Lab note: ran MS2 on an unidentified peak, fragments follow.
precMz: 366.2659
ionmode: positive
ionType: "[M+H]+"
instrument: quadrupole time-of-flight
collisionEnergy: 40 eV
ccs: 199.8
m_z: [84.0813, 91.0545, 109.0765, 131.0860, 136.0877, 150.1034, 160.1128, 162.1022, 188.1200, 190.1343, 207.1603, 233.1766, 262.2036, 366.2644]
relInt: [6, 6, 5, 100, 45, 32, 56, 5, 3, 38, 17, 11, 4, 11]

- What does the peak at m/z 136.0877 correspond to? C7H10N3+
- Precursor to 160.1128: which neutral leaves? C11H18N4
- Neutral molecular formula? C22H31N5
- Which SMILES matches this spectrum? Cc1cc(N2CCC(NC3CCNC(c4ccccc4)C3)CC2)nc(C)n1
